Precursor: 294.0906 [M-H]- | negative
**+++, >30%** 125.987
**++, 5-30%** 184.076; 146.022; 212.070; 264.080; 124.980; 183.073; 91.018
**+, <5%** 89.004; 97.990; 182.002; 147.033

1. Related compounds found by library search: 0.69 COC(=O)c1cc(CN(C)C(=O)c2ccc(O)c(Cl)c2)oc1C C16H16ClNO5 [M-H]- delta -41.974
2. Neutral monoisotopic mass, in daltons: 295.0975
3. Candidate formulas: C10H15F2N3O5 (-0.3 ppm), C15H18ClNO3 (+1.2 ppm), C21H13NO (-6.2 ppm), C8H14F5N3O3 (+7.9 ppm); 34 CHNOPSFCl formulas within 10 ppm
4. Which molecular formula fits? C15H18ClNO3
5. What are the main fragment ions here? 212.070 C13H10NO2-, 184.076 C12H10NO-, 125.987 C6H3ClO-
6. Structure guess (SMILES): CC1(C)CN(C(=O)c2ccc(Cl)cc2O)C2COCC21
7. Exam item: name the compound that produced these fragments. rac-2-[(3aR,6aS)-3,3-dimethyl-hexahydro-1H-furo[3,4-b]pyrrole-1-carbonyl]-5-chlorophenol
8. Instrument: Bruker timsTOF Pro 2
9. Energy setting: 60 eV
10. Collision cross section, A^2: 166.9
